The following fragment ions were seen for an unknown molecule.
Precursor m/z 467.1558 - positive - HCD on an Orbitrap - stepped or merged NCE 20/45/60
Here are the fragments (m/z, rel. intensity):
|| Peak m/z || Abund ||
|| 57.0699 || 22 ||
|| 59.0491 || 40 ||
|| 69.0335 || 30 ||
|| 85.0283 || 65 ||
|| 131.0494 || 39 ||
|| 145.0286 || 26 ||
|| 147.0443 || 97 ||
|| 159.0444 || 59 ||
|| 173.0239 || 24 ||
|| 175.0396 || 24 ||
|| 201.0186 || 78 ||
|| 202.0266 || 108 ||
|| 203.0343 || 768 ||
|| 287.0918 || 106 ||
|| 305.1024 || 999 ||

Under [M+H]+, neutral M equals 467.1558 - 1.0073 = 466.1485 Da.
Candidates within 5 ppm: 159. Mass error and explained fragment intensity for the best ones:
C21H24F2N4O4S -0.2 ppm, 100%
C23H30O6S2 +0.3 ppm, 100%
C23H22N4O7 -0.7 ppm, 100%
C22H26O11 +2.2 ppm, 100%
Parsimony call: C22H26O11 (+2.2 ppm, RDBE 10) beats C23H30O6S2, which covers the fragments equally but needs more heteroatom kinds.
Identify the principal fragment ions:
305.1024 C16H17O6+, loss of an anhydrohexose (C6H10O5)
287.0918 C16H15O5+, loss of a hexose (C6H12O6)
203.0343 C11H7O4+, loss of C11H20O7
202.0266 C11H6O4+, loss of C11H21O7
201.0186 C11H5O4+, loss of C11H22O7
159.0444 C10H7O2+, loss of C12H20O9
85.0283 C4H5O2+, loss of C18H22O9
Superclass/class: Phenylpropanoids and polyketides > Coumarins and derivatives > Furanocoumarins
Name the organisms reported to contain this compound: Prangos pabularia
All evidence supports C22H26O11 with the connectivity CC(C)(OC1OC(CO)C(O)C(O)C1O)C(O)COc1c2ccoc2cc2oc(=O)ccc12.
Any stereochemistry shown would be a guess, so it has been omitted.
